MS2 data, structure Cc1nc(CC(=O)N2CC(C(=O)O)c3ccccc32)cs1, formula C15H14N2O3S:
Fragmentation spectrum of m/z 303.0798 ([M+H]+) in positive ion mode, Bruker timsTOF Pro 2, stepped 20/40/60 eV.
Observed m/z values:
<peaks>
70.996   12
91.055   6 C7H7+
112.022   100 C5H6NS+
117.058   3 C8H7N+
118.066   58 C8H8N+
140.017   41 C6H6NOS+
158.028   9
164.071   17 C9H10NO2+
190.051   8 C10H8NO3+
303.080   65 C15H15N2O3S+
</peaks>
CCS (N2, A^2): 169.1
